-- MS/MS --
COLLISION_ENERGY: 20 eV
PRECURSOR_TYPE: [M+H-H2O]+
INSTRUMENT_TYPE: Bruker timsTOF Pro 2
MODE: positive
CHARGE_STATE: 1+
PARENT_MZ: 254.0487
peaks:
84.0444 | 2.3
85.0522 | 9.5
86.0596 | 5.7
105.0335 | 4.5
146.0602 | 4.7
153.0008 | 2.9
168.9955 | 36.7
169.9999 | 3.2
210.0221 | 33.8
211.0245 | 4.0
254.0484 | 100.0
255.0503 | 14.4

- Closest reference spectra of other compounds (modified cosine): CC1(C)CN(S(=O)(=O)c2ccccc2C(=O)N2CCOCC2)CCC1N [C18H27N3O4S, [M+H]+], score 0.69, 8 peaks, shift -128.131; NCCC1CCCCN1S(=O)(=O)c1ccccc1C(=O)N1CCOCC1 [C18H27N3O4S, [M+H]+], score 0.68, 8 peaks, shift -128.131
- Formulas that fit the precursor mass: C11H13NO5S (+2.0 ppm), C9H15F2NO2S2 (+2.8 ppm), C12H15ClNO2P (-3.3 ppm), C12H14FNOS2 (+7.0 ppm); 31 CHNOPSFCl formulas within 10 ppm
- What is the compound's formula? C11H13NO5S
- Give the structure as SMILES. O=C(O)c1ccccc1S(=O)(=O)N1CCOCC1
- Title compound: 2-(morpholine-4-sulfonyl)benzoic acid
